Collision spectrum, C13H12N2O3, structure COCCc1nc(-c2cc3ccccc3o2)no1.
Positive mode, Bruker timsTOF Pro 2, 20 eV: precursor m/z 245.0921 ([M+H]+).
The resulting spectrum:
strong (>30%): 213.0660 [C12H9N2O2+] 245.0921 [C13H13N2O3+]
medium (5-30%): 87.0443 170.0599 185.0350 [C10H5N2O2+] 187.0635 200.0579 [C11H8N2O2+] 202.0866
CCS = 149.7
